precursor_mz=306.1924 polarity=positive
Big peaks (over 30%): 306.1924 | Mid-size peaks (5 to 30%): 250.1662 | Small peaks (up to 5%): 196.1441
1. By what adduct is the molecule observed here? [M+H]+
2. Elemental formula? C15H23N5O2
3. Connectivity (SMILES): CCC(=O)N1CCN(c2cc(N3CCOCC3)cnn2)CC1
4. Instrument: Orbitrap ID-X
5. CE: 20% (normalized)
